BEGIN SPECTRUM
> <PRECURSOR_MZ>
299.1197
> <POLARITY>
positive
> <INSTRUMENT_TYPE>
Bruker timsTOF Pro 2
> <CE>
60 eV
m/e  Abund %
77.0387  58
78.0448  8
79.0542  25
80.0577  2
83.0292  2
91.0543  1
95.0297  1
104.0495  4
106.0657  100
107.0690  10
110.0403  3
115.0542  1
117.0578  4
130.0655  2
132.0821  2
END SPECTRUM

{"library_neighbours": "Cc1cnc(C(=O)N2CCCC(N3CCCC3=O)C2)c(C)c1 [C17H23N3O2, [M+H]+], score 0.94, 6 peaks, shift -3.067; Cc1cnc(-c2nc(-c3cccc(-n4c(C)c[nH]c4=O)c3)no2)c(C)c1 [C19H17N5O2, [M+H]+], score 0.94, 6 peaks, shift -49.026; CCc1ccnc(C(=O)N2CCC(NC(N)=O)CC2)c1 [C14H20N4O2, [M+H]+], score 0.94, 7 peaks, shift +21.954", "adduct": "[M+H]+", "neutral_mass": "298.1118", "formula": "C17H15FN2O2", "diagnostic_ions": "77.0387 = phenyl", "smiles": "O=C(Nc1ccc(F)cc1)C1CC(=O)N(c2ccccc2)C1", "name": "N-(4-fluorophenyl)-5-oxo-1-phenylpyrrolidine-3-carboxamide"}
